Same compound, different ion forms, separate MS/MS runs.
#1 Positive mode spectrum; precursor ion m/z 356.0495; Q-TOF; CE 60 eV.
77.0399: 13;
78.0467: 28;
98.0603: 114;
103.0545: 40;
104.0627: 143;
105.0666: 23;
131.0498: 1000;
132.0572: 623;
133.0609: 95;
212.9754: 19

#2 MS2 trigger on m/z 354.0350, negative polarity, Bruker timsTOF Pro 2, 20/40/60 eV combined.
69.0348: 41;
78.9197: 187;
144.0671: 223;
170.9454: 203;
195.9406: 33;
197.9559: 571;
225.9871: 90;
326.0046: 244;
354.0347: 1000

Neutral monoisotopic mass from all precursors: 355.0422 from 356.0495 as [M+H]+, 355.0423 from 354.0350 as [M-H]-.
FORMULA: C15H18BrNO4
FRAGMENTS: from the [M+H]+ precursor, 132.0572 C9H8O+; 131.0498 C9H7O+; 104.0627 C8H8+; 103.0545 C8H7+; 98.0603 C5H8NO+
SMILES: O=C(NC1CCOc2c(Br)cccc21)C1(O)CCOCC1
